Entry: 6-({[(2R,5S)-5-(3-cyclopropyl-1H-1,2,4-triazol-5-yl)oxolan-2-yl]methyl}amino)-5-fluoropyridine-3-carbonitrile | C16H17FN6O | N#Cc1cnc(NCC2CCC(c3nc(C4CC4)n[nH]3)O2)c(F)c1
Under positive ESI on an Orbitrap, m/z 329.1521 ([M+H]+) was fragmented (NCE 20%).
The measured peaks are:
m/z 138.066: 4 C6H8N3O+
m/z 162.102: 2 C9H12N3+
m/z 174.103: 27 C10H12N3+
m/z 192.113: 9 C10H14N3O+
m/z 220.088: 9 C11H11FN3O+
m/z 311.141: 23 C16H16FN6+
m/z 329.152: 100 C16H18FN6O+
